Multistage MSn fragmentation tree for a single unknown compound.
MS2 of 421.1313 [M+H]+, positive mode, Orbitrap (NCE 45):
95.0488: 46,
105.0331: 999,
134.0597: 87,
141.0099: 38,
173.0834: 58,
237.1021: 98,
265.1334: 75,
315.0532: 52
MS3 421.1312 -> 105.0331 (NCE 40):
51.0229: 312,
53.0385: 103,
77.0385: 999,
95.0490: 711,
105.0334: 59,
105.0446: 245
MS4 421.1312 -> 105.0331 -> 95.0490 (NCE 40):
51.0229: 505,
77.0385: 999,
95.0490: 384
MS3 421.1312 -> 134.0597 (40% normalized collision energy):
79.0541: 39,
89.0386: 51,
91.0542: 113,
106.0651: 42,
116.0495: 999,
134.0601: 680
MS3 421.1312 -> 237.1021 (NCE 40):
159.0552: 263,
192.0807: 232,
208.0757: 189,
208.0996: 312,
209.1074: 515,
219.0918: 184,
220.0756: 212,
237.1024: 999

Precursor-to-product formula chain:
C24H22ClN2O3+ -(C17H17ClN2O2)-> C7H5O+
C24H22ClN2O3+ -(C16H14ClNO2)-> C8H8NO+
C24H22ClN2O3+ -(C9H9ClO2)-> C15H13N2O+
- What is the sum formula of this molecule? C24H21ClN2O3
- Please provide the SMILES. O=C(COc1ccc(Cl)cc1)Nc1ccc2c(c1)N(C(=O)c1ccccc1)CCC2
